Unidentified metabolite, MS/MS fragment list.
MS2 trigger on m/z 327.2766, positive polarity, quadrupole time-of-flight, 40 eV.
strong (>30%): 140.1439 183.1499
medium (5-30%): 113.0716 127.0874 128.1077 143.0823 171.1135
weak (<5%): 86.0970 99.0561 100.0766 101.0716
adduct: [M+H]+
neutral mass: 326.2682
precursor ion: C17H35N4O2+
fragments: 183.1499 C10H19N2O+, 171.1135 C8H15N2O2+, 140.1439 C9H18N+
formula: C17H34N4O2
rdbe: 3
groups: tertiary amine, urea
smiles: CC(CN1CCCCCC1)NC(=O)NCCN1CCCOCC1
